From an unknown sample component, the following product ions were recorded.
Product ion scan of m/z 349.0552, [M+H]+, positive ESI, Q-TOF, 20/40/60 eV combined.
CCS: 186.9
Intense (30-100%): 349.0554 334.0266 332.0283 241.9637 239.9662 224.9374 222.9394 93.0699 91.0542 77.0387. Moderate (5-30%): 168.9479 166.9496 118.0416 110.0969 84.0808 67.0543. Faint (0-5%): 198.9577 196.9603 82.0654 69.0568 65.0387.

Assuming [M+H]+, what neutral mass results? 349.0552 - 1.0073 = 348.0479 Da.
The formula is C16H17BrN2O2 (+1.7 ppm, RDBE 9).
Taking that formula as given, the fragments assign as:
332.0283 C16H15BrNO2+, loss of ammonia (H3N)
222.9394 C9H4BrO2+, loss of C7H14N2
93.0699 C7H9+, loss of C9H9BrN2O2
91.0542 C7H7+, loss of C9H11BrN2O2
77.0387 C6H5+, loss of C10H13BrN2O2; phenyl
Fragment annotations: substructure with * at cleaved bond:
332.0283 *C1CCC(*)CC(NC(=O)c2cc3cc(Br)ccc3o2)C1
222.9394 *C(=O)c1cc2cc(Br)ccc2o1
Hence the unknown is C1C(NC(=O)c2cc3cc(Br)ccc3o2)CC2CCC1N2, corresponding to C16H17BrN2O2.
